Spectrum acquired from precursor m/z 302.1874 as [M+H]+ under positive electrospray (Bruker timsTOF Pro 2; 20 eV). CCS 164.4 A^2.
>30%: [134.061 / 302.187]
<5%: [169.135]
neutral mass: 301.1790
candidate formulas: C17H23N3O2 (+3.6 ppm), C14H27N3O2S (-7.6 ppm), C12H23F4N3O (+8.0 ppm); 17 CHNOPSFCl formulas within 10 ppm
formula: C17H23N3O2
smiles: C1(C(=O)N2CCCN(C(=O)c3ccccc3NC)CC2)CC1
name: 2-(4-cyclopropanecarbonyl-1,4-diazepane-1-carbonyl)-N-methylaniline
